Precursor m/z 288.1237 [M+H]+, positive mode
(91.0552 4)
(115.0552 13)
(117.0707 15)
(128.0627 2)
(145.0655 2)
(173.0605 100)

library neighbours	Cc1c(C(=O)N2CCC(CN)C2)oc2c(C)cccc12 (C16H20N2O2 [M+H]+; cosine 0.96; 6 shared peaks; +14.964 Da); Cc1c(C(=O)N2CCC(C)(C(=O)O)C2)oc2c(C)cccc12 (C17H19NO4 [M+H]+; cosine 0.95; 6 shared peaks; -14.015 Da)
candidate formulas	C16H17NO4 (+2.3 ppm), C14H14FN5O (-6.3 ppm), C7H16F3N7S (+8.4 ppm), C9H22FN3O2S2 (+9.3 ppm); 30 CHNOPSFCl formulas within 10 ppm
formula	C16H17NO4
fragments	173.0605 C11H9O2+; 117.0707 C9H9+; 115.0552 C9H7+
rdbe	9
groups	carboxylic acid, amide, benzene ring, pyrrolidine, furan
smiles	Cc1c(C(=O)N2CCC(C(=O)O)C2)oc2c(C)cccc12
name	1-(3,7-dimethyl-1-benzofuran-2-carbonyl)pyrrolidine-3-carboxylic acid
instrument	Bruker timsTOF Pro 2
collision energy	40 eV
ccs	166.6
